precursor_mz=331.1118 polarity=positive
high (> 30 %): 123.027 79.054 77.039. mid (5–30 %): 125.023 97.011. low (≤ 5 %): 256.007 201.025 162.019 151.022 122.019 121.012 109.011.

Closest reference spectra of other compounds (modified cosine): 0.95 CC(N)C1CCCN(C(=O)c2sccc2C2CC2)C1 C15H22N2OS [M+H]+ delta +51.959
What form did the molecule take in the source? [M+H]+
Top-ranked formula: C17H18N2O3S
Fragment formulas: 151.022 C8H7OS+, 123.027 C7H7S+, 97.011 C5H5S+, 79.054 C6H7+, 77.039 C6H5+
Which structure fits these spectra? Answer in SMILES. CNC(=O)c1ccc(OC)c(NC(=O)c2sccc2C2CC2)c1
MS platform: Bruker timsTOF Pro 2
Collision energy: 60 eV
Collision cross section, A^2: 182.2
